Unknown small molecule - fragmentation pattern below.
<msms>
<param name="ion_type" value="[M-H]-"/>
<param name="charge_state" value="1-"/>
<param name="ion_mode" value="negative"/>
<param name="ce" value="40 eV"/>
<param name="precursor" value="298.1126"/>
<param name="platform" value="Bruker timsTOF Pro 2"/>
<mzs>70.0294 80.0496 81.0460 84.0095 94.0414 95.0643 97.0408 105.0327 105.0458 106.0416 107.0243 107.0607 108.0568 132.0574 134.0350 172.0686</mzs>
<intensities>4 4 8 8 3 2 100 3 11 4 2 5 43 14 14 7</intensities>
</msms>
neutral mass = 299.1194
formula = C12H15F2N5O2
smiles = Cc1cc(NC(=O)C(C)Nc2cnn(CC(F)F)c2)on1
